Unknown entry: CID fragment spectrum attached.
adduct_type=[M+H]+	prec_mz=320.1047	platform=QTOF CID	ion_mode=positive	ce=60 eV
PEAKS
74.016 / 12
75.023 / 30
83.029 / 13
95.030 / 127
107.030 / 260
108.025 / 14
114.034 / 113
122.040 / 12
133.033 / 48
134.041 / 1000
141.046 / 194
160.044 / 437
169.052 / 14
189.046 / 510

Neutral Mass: 319.0968
Precursor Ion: C15H15FN3O4+
Fragments: 189.046 C10H6FN2O+; 160.044 C9H5FN2+; 95.030 C6H4F+
Formula: C15H14FN3O4
Rdbe: 10
Groups: carboxylic acid, amide, alcohol, benzene ring, pyrrolidine, pyrazole, aryl fluoride
Smiles: O=C(c1ccn(-c2ccc(F)cc2)n1)N1CCC(O)(C(=O)O)C1
